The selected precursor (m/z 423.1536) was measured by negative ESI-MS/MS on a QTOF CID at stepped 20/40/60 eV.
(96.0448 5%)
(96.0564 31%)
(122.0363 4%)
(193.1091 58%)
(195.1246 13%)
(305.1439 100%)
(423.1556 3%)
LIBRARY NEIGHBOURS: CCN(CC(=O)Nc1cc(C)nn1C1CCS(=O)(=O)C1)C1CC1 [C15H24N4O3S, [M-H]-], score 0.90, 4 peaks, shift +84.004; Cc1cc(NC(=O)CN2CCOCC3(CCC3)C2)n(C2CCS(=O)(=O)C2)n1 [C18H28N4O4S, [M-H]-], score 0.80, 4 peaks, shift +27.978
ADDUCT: [M-H]-
FORMULA: C19H28N4O3S2
PRECURSOR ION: C19H27N4O3S2-
FRAGMENTS: 305.1439 C15H21N4OS-; 96.0564 C4H6N3-; 96.0448 C5H6NO-
SMILES: Cc1cc(NC(=O)CN(Cc2ccc(C)s2)C(C)C)n(C2CCS(=O)(=O)C2)n1
